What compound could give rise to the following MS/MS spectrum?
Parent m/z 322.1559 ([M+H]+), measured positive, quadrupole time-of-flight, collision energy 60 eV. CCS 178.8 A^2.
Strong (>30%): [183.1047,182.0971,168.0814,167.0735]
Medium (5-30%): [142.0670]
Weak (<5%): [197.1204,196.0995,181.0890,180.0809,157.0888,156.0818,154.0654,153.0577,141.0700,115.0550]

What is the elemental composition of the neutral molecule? C19H19N3O2
Structure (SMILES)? Cc1ccc2nc(C3CC3)cc(C(=O)N3CC(O)(CC#N)C3)c2c1
